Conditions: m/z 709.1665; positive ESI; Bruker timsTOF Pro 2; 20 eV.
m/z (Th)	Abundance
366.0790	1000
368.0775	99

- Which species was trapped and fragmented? [2M+Na]+
- What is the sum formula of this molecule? C15H18FNO5S
